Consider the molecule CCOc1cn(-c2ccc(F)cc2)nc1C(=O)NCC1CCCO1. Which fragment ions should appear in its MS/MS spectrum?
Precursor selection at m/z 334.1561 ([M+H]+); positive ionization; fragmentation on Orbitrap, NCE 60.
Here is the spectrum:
strong (>30%): 223.0510 215.0612 [C12H8FN2O+] 205.0404 [C10H6FN2O2+] 122.0397
medium (5-30%): 233.0718 [C12H10FN2O2+] 205.0767 [C11H10FN2O+] 178.0660 56.0493 [C3H6N+]
